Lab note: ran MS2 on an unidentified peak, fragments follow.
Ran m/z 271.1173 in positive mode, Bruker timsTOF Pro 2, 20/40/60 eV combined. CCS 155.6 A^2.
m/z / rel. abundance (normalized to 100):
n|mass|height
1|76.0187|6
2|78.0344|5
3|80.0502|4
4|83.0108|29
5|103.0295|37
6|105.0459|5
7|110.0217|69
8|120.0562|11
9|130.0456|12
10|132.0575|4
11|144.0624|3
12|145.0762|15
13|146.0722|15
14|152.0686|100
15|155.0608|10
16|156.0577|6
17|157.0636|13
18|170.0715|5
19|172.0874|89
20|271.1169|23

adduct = [M+H]+
formula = C12H13F3N4
groups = secondary amine, aniline nitrogen, nitrile, pyridine, trifluoromethyl
smiles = N#Cc1cccnc1NC1CC(NCC(F)(F)F)C1
name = 2-({3-[(2,2,2-trifluoroethyl)amino]cyclobutyl}amino)pyridine-3-carbonitrile
